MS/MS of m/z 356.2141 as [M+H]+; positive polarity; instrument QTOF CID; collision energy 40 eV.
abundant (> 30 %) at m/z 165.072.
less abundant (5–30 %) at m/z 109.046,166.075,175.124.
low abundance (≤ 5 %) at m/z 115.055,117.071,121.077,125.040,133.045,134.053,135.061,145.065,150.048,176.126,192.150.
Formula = C21H26FN3O
Smiles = COc1ccc2c(c1F)CCC2NC1CCN(Cc2ccccn2)CC1
